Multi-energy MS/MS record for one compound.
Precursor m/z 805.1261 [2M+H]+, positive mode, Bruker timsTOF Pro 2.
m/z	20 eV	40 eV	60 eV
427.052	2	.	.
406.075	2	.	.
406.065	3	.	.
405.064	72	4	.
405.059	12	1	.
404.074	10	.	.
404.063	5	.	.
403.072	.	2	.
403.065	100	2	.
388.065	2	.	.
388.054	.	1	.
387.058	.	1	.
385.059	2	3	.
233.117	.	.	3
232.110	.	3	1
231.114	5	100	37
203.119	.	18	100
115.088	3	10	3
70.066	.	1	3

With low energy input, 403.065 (C19H20BrN2O3+) is the prominent product ion; with high energy input, 203.119 (C12H15N2O+) is.
1. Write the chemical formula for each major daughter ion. 403.065 C19H20BrN2O3+; 231.114 C13H15N2O2+; 203.119 C12H15N2O+
2. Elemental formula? C19H19BrN2O3
3. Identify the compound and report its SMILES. c1cc(Br)ccc1OC(C(=O)NC1CCCNC1=O)c1ccccc1
